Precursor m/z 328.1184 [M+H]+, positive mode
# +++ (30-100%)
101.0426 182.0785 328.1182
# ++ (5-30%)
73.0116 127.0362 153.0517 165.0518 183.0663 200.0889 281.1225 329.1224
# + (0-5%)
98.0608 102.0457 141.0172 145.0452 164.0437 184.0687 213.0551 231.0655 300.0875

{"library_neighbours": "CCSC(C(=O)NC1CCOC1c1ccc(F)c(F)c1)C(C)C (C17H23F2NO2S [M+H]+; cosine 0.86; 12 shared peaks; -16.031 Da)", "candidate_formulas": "C10H18F5NO5 (+1.9 ppm), C16H19F2NO2S (+2.0 ppm), C11H14FN7O4 (+6.1 ppm), C10H20Cl2FN7 (-9.2 ppm); 54 CHNOPSFCl formulas within 10 ppm", "formula": "C16H19F2NO2S", "precursor_ion": "C16H20F2NO2S+", "smiles": "CSC1(C(=O)NC2CCOC2c2ccc(F)c(F)c2)CCC1", "instrument": "Bruker timsTOF Pro 2", "collision_energy": "20/40/60 eV combined", "ccs": "173.6"}
